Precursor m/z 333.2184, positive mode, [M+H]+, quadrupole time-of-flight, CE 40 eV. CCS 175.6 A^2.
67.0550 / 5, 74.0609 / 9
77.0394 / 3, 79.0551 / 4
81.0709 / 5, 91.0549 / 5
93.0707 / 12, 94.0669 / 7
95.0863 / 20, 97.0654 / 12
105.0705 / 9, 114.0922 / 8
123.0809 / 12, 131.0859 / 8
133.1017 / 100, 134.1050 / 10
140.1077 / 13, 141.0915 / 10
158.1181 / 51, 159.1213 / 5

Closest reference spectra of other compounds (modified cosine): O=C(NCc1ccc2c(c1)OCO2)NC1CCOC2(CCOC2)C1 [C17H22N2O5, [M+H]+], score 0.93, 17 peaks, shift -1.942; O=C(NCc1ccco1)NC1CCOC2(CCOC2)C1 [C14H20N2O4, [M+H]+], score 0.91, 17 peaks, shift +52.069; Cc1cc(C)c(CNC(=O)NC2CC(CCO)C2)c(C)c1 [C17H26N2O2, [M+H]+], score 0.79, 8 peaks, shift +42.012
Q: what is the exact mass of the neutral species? 332.2100
Possible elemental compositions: C19H28N2O3 (+3.4 ppm), C9H26F2N8O3 (+4.6 ppm), C16H32N2O3S (-6.7 ppm); 19 CHNOPSFCl formulas within 10 ppm
Anyone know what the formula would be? C19H28N2O3
What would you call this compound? 1-[2-(2,6-dimethylphenyl)ethyl]-3-{2,6-dioxaspiro[4.5]decan-9-yl}urea
Structural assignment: C1(NC(=O)NCCc2c(C)cccc2C)CCOC2(CCOC2)C1
